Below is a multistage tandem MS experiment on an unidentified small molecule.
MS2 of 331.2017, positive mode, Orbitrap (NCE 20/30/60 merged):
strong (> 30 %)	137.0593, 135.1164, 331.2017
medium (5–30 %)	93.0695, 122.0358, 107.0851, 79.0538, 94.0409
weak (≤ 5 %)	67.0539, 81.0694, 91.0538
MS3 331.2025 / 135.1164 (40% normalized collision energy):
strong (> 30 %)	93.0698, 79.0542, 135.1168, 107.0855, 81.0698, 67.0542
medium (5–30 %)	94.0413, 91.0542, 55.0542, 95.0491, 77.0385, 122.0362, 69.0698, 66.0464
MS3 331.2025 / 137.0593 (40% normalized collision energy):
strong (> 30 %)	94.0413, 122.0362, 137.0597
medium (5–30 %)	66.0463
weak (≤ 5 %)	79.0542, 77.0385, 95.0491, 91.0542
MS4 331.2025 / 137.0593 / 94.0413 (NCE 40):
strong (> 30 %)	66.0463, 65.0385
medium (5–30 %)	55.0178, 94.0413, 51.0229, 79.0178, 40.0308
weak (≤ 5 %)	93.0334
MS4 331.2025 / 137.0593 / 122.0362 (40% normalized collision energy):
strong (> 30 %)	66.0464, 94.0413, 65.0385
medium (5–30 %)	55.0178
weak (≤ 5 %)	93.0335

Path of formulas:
C19H27N2O3+, minus C9H12N2O3 gives C10H15+
C19H27N2O3+, minus C11H18N2O gives C8H9O2+, minus C2H3O gives C6H6O+
C19H27N2O3+, minus C11H18N2O gives C8H9O2+, minus CH3 gives C7H6O2+
Question: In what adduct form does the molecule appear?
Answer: [M+H]+
Question: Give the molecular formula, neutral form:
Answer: C19H26N2O3
Question: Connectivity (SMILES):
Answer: COc1ccc(CNC(=O)NC23CC4CC(CC(C4)C2)C3)cc1O
